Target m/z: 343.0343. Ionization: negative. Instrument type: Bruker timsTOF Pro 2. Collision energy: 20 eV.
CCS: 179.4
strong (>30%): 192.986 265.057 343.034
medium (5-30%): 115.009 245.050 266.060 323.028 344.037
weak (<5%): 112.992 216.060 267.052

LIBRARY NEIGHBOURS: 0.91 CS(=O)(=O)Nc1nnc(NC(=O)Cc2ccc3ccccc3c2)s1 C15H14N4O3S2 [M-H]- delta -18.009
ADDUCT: [M-H]-
CANDIDATE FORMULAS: C12H13FN4O3S2 (+0.8 ppm), C11H18Cl2F4OS (+7.0 ppm), C13H14Cl2N4O3 (-7.9 ppm); 136 CHNOPSFCl formulas within 10 ppm
FORMULA: C12H13FN4O3S2
FRAGMENTS: 323.028 C12H11N4O3S2-, 265.057 C11H10FN4OS-, 245.050 C11H9N4OS-, 192.986 C3H5N4O2S2-, 115.009 C2H3N4S-
SMILES: CC(C(=O)Nc1nnc(NS(C)(=O)=O)s1)c1ccccc1F
